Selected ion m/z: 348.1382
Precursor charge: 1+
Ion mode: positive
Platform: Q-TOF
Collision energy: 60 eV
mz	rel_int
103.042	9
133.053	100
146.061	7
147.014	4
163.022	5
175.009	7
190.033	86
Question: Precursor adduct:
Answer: [M+H]+
Question: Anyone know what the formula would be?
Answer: C17H21N3O3S
Question: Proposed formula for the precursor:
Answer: C17H22N3O3S+
Question: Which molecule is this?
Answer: 2-{4-[2-(4-methoxyphenyl)-1,3-thiazole-5-carbonyl]piperazin-2-yl}ethan-1-ol
Question: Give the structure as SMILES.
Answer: COc1ccc(-c2ncc(C(=O)N3CCNC(CCO)C3)s2)cc1
